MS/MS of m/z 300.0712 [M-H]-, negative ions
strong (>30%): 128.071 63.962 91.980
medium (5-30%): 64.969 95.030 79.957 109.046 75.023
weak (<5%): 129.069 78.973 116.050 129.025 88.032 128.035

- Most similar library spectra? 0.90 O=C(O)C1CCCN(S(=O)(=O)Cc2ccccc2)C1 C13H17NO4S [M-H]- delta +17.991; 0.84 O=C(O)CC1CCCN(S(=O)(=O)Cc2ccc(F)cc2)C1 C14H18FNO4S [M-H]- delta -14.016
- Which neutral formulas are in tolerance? C13H16FNO4S (+0.2 ppm), C11H18F3NOS2 (+0.9 ppm), C10H17F2NO5S (-3.6 ppm); 43 CHNOPSFCl formulas within 10 ppm
- Formula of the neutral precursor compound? C13H16FNO4S
- Degree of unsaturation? 6
- Functional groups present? carboxylic acid, sulfonamide, benzene ring, piperidine, aryl fluoride
- SMILES: O=C(O)C1CCCN(S(=O)(=O)Cc2cccc(F)c2)C1
- Best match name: (3R)-1-[(3-fluorophenyl)methanesulfonyl]piperidine-3-carboxylic acid
- MS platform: Bruker timsTOF Pro 2
- Energy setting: 60 eV
- Collision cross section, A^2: 160.6
